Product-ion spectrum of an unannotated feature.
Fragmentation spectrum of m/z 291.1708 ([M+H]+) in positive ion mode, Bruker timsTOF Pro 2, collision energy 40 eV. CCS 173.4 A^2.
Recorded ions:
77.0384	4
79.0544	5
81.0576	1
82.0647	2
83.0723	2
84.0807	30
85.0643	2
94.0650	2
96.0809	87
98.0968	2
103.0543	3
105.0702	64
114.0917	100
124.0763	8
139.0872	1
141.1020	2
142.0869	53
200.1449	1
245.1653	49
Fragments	114.0917 C6H12NO+, 105.0702 C8H9+, 96.0809 C6H10N+
Formula	C16H22N2O3
Rdbe	7
Name	2-methyl-1-({[(2-methylphenyl)methyl]carbamoyl}methyl)pyrrolidine-2-carboxylic acid
Smiles	Cc1ccccc1CNC(=O)CN1CCCC1(C)C(=O)O
